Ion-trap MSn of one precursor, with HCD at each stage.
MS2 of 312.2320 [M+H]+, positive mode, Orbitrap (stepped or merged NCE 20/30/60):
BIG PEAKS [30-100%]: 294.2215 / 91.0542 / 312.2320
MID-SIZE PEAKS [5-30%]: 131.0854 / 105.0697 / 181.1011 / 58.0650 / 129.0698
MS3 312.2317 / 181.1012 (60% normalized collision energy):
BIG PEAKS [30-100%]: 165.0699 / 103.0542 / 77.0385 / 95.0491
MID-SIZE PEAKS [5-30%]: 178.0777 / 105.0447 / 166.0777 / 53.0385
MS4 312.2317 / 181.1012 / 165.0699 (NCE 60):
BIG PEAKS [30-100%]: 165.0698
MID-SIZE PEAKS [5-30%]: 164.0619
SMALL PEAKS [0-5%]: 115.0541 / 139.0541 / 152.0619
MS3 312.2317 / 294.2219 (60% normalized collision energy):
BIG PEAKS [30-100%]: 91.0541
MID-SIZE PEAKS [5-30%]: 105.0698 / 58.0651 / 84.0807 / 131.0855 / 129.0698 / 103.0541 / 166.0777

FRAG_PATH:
C21H30NO+, minus C7H17NO gives C14H13+, minus CH4 gives C13H9+
C21H30NO+, minus H2O gives C21H28N+
1. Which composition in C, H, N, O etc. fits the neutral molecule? C21H29NO
2. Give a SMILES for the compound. CN(C)CCCC(C)(O)C(Cc1ccccc1)c1ccccc1
3. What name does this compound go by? 6-(dimethylamino)-3-methyl-1,2-diphenyl-3-hexanol
